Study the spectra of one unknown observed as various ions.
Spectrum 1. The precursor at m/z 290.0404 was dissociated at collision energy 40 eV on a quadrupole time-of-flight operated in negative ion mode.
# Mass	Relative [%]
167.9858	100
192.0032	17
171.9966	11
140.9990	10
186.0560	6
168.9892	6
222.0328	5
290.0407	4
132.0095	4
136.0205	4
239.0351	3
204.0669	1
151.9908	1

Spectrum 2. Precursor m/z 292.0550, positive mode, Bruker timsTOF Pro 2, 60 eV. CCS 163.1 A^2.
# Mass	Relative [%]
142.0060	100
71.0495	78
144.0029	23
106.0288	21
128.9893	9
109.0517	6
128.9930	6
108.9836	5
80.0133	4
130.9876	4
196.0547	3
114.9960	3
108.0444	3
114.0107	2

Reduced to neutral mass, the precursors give 291.0477 from 290.0404 as [M-H]-, 291.0477 from 292.0550 as [M+H]+.
Question: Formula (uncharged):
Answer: C12H12ClF2NO3
Question: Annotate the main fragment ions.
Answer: from the [M+H]+ precursor, 142.0060 C6H5ClNO+, 128.9893 C6H3ClF+, 108.9836 C6H2Cl+, 106.0288 C6H4NO+, 71.0495 C4H7O+
Question: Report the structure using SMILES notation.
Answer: O=C(Nc1ccc(OC(F)F)c(Cl)c1)C1CCCO1
